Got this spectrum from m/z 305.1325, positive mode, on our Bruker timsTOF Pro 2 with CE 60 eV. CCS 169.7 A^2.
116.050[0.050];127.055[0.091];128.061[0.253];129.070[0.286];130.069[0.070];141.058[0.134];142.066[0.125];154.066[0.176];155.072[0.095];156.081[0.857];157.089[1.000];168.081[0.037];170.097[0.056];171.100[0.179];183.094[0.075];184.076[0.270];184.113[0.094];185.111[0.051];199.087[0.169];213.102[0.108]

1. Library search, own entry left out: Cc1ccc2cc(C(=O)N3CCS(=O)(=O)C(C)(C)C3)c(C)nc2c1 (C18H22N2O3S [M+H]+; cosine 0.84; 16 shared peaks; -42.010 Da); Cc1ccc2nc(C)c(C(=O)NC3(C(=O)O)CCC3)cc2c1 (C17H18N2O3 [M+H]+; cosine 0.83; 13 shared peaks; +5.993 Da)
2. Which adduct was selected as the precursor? [M+H]+
3. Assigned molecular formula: C16H20N2O2S
4. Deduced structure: Cc1cc(C(=O)NCCCS(C)=O)c2nccc(C)c2c1
